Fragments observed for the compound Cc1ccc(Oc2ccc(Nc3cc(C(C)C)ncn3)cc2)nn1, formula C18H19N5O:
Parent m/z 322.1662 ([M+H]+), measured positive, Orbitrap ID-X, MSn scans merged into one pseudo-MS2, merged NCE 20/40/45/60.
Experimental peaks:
67.0541:12[C5H7+] 154.0649:9 155.0602:9[C10H7N2+] 168.0682:10[C11H8N2+] 169.0634:10[C10H7N3+] 169.0760:40[C11H9N2+] 181.0634:8[C11H7N3+] 184.0869:11[C11H10N3+] 185.0709:28[C11H9N2O+] 196.0868:52[C12H10N3+] 197.0946:37[C12H11N3+] 198.1024:12[C12H12N3+] 211.0978:7 212.0818:13[C12H10N3O+] 212.1182:27[C13H14N3+] 262.0974:14 278.1288:19 306.1349:100[C17H16N5O+] 307.1427:28[C17H17N5O+] 322.1658:26[C18H20N5O+]
